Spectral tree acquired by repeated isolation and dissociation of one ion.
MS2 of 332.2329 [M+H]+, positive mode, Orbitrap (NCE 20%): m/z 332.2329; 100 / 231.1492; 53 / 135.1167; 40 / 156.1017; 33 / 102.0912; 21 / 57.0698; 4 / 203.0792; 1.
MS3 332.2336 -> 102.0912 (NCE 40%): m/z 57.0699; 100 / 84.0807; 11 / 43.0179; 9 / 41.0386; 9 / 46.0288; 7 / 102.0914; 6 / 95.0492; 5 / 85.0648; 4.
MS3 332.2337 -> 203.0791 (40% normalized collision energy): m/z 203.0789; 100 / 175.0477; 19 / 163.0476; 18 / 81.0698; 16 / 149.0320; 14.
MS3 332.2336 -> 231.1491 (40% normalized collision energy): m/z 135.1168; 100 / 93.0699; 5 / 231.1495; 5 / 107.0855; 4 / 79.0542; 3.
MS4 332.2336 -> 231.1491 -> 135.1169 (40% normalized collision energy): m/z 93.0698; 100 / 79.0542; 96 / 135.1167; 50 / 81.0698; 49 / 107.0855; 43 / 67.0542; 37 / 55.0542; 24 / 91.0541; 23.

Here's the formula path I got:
C19H30N3O2+ -(C14H18N2O)-> C5H12NO+
C19H30N3O2+ -(C5H11NO)-> C14H19N2O+ -(C4H4N2O)-> C10H15+
1. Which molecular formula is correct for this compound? C19H29N3O2
2. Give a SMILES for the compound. C(=O)(NCCc1nc(C23CC4CC(CC(C4)C2)C3)no1)C(C)(C)C
